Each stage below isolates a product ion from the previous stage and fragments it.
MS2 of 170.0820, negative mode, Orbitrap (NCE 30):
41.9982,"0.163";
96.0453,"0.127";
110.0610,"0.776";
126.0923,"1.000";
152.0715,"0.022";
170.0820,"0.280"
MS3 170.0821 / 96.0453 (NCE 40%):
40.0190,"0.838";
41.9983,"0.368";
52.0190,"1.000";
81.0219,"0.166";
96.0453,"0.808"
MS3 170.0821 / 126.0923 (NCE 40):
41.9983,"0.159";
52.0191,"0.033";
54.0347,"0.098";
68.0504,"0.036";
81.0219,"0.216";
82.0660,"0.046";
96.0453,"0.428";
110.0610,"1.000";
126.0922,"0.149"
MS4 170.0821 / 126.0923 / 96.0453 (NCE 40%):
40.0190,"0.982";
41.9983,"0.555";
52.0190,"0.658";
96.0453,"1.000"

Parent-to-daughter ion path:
C8H12NO3-, minus C3H6O2 gives C5H6NO-
C8H12NO3-, minus CO2 gives C7H12NO-, minus C2H6 gives C5H6NO-
- What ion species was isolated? [M-H]-
- What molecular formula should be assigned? C8H13NO3
- Propose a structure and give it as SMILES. CC1(CCC(=O)O)CCC(=O)N1
